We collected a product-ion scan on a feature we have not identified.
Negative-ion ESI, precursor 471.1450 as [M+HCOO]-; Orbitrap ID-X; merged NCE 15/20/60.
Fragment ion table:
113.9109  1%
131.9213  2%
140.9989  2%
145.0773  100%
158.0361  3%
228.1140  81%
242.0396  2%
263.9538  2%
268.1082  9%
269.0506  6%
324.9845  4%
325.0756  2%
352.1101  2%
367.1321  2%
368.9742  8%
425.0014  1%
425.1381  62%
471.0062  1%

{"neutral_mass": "426.1459", "precursor_ion": "C23H24ClN4O5-", "fragments": "425.1381 C22H22ClN4O3-, 268.1082 C15H14N3O2-, 228.1140 C13H14N3O-", "neutral_losses": "CH2O2 (formic acid from the adduct) to 425.1381", "formula": "C22H23ClN4O3", "rdbe": "13", "groups": "amide, methoxy, aniline nitrogen, benzene ring, pyrimidine, aryl chloride", "smiles": "c1cc(OC)c(Cl)cc1NC(=O)Cn1c(Nc2cc(C)cc(C)c2)nc(C)cc1=O"}
